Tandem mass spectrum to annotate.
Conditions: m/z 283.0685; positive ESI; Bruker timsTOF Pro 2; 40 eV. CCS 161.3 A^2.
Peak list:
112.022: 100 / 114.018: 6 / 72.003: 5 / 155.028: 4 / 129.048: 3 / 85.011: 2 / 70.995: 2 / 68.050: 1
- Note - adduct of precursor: [M+H]+
- Write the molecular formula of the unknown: C11H14N4OS2
- Please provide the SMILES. Cc1csc(CNC(=O)NCc2nc(C)cs2)n1
